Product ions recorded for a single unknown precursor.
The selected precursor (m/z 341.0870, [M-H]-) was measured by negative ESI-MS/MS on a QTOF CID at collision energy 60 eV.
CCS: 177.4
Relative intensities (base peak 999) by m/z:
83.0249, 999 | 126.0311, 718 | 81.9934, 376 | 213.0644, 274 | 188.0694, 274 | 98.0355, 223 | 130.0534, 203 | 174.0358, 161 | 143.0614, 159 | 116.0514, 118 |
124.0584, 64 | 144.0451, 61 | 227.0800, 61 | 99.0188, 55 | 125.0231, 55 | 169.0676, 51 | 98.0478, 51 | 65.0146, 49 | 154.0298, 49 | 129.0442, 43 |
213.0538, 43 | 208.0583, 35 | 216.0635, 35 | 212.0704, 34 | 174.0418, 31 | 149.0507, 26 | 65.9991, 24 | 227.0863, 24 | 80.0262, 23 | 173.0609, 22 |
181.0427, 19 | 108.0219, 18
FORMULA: C14H13F3N4O3
SMILES: Nc1c(C(=O)Nc2ccc(CCC(F)(F)F)cc2)[nH]c(=O)[nH]c1=O
